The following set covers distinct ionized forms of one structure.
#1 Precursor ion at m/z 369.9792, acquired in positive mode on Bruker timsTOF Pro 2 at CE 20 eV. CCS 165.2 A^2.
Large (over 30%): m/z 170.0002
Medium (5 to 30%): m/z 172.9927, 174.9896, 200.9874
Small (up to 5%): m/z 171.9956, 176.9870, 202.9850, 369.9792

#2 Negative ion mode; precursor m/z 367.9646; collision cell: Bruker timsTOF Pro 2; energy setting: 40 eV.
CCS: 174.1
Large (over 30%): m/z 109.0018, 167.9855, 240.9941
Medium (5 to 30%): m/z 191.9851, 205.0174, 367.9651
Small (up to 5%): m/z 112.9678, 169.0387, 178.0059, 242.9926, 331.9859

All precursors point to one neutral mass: 368.9719 from 369.9792 as [M+H]+, 368.9719 from 367.9646 as [M-H]-.
FORMULA: C12H8Cl2F3N3OS
FRAGMENTS: from the [M-H]- precursor, 191.9851 C5HF3N3S-; 178.0059 C9H5ClNO-; 167.9855 C3HF3N3S-
SMILES: c1(Cl)cccc(CCC(=O)Nc2nnc(C(F)(F)F)s2)c1Cl
